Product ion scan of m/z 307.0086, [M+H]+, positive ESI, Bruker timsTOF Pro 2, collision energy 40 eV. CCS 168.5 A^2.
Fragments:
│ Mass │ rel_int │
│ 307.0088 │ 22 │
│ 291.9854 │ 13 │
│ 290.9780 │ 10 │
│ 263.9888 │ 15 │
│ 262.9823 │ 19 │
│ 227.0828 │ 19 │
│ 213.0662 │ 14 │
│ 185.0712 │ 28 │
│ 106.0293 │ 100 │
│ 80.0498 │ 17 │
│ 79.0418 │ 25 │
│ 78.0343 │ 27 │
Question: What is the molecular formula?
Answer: C13H11BrN2O2
Question: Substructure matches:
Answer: amide, methoxy, benzene ring, pyridine, aryl bromide
Question: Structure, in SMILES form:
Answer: COc1cc(NC(=O)c2cccnc2)ccc1Br
